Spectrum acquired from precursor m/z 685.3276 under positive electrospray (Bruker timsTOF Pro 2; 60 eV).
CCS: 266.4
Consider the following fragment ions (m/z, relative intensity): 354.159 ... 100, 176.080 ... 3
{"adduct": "[2M+Na]+", "formula": "C18H22FN3O2", "rdbe": "9", "name": "N-[4-(3-fluorophenyl)oxan-4-yl]-5-(propan-2-yl)-1H-pyrazole-3-carboxamide", "smiles": "CC(C)c1cc(C(=O)NC2(c3cccc(F)c3)CCOCC2)n[nH]1"}
